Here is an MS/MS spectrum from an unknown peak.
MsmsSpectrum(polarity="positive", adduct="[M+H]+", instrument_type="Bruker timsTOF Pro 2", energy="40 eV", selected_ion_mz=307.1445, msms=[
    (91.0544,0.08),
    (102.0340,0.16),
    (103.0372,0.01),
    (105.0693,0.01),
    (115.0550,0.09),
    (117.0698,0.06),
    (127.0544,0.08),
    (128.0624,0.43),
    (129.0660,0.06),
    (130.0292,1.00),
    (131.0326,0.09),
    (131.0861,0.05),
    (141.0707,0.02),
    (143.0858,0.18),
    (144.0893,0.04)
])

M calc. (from [M+H]+): 307.1445 - 1.0073 = 306.1372 Da
Filtering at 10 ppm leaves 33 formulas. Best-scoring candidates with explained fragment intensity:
C19H18N2O2 +1.3 ppm, 95%
C16H19FN2O3 -2.4 ppm, 95%
C14H19ClN6 +4.1 ppm, 91%
C12H15FN8O +6.3 ppm, 92%
C16H22N2O2S -9.7 ppm, 95%
Rather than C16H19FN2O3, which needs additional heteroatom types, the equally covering C19H18N2O2 is selected (+1.3 ppm, RDBE 12).
With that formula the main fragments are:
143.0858 C11H11+, loss of C8H8N2O2
130.0292 C8H4NO+, loss of C11H15NO
128.0624 C10H8+, loss of C9H11N2O2
115.0550 C9H7+, loss of C10H12N2O2
102.0340 C7H4N+, loss of C12H15NO2
Product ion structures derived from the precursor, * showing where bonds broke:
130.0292 *C(=O)c1cccc(C#N)c1
102.0340 *c1cccc(C#N)c1
Hence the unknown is N#Cc1cccc(C(=O)NCC2CCOC2c2ccccc2)c1, corresponding to C19H18N2O2.
